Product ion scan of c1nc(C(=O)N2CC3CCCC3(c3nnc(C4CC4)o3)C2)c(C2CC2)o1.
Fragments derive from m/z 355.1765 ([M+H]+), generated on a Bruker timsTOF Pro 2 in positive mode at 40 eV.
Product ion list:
peak	m/z	relative abundance	ion
1	80.050	15	C5H6N+
2	108.045	56	C6H6NO+
3	136.040	100	C7H6NO2+
4	203.119	4	C12H15N2O+
5	218.130	5	C12H16N3O+
6	246.125	9	C13H16N3O2+
7	287.152	4	C15H19N4O2+
Ion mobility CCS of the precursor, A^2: 186.7
